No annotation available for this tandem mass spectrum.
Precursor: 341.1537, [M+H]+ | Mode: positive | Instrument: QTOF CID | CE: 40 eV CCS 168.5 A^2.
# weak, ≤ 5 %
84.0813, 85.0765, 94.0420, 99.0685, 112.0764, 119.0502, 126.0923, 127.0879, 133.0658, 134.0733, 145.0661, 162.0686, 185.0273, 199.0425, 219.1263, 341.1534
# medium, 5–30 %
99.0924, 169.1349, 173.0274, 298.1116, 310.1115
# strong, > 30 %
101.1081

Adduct [M+H]+ -> M = 341.1537 - 1.0073 = 340.1464 Da
Candidate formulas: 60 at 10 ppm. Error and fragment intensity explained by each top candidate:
C17H20N6S -1.7 ppm, 95%
C16H24N2O4S +2.2 ppm, 100%
C11H25ClN6O2S +4.7 ppm, 96%
C17H17FN6O +4.8 ppm, 100%
Equally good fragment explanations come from C16H24N2O4S and C17H17FN6O. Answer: C16H24N2O4S, with +2.2 ppm error and RDBE 6.
Formulas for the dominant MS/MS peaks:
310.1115 C15H20NO4S+, loss of methylamine (CH5N)
298.1116 C14H20NO4S+, loss of C2H5N
169.1349 C9H17N2O+, loss of C7H8O3S
101.1081 C5H13N2+, loss of C11H12O4S
99.0924 C5H11N2+, loss of C11H14O4S
Product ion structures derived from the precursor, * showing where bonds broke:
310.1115 *CCN(CC*)C(=O)CCCOc1ccc(S(C)(=O)=O)cc1
169.1349 *CCCC(=O)N1CCN(C)CC1
101.1081 *N1CCN(C)CC1
99.0924 *N1CCN(C)CC1
Answer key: 4-(4-methanesulfonylphenoxy)-1-(4-methylpiperazin-1-yl)butan-1-one (C16H24N2O4S); SMILES CN1CCN(C(=O)CCCOc2ccc(S(C)(=O)=O)cc2)CC1
